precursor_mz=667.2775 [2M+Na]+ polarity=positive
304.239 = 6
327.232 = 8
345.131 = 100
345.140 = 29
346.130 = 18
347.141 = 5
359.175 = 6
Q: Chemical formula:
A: C18H18N4O2
Q: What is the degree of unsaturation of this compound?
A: 12
Q: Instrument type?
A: Bruker timsTOF Pro 2
Q: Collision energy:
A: 20/40/60 eV combined
Q: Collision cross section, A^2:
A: 245.9
